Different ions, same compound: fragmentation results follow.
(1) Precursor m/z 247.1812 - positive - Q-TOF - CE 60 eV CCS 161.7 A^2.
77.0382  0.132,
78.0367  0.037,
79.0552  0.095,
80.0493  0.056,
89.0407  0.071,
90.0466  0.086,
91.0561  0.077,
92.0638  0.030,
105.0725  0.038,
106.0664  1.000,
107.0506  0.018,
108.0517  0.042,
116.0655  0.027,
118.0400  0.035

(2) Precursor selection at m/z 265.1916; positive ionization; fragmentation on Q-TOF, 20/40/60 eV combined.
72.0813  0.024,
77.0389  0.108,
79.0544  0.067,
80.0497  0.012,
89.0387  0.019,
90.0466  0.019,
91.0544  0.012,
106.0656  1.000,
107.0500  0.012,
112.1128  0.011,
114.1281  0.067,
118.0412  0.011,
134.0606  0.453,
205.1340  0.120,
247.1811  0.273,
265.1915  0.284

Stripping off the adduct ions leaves 264.1845 from 247.1812 as [M+H-H2O]+, 264.1843 from 265.1916 as [M+H]+.
Formula: C15H24N2O2
Fragments: from the [M+H-H2O]+ precursor, 106.0664 C7H8N+, 91.0561 C7H7+, 90.0466 C7H6+, 79.0552 C6H7+, 77.0382 C6H5+
Smiles: CC(C)N(Cc1ccc(C(N)=O)cc1)CC(C)(C)O
